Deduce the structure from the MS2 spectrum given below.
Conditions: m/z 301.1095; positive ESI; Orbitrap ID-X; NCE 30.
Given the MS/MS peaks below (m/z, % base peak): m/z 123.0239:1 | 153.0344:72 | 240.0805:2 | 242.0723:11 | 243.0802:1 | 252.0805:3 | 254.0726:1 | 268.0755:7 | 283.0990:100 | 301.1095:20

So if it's [M+H]+, the molecule itself is 301.1095 - 1.0073 = 300.1022 Da.
5 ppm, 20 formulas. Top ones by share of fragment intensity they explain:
C15H13FN4O2 -0.1 ppm, 100%
C9H21ClN4O3S -0.2 ppm, 63%
C8H21N4O4PS +0.4 ppm, 63%
C7H15ClF2N8O -1.1 ppm, 61%
C16H17N2O2P -1.8 ppm, 58%
m/z 123.0239: C7H4FO+ (C15H13FN4O2); unassigned (C9H21ClN4O3S).
We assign C15H13FN4O2, which fits the MS/MS peaks best (-0.1 ppm; RDBE = 11).
Here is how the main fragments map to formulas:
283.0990 C15H12FN4O+, loss of water (H2O)
268.0755 C14H9FN4O+, loss of CH5O
153.0344 C8H6FO2+, loss of C7H8N4
Fragment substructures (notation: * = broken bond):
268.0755 *c1ccc(C(=O)Nc2cccn3c(C)nnc23)cc1F
153.0344 *C(=O)c1ccc(OC)c(F)c1
It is 3-FLUORO-4-METHOXY-N-{3-METHYL-[1,2,4]TRIAZOLO[4,3-A]PYRIDIN-8-YL}BENZAMIDE, C15H13FN4O2; SMILES string COc1ccc(C(=O)Nc2cccn3c(C)nnc23)cc1F.
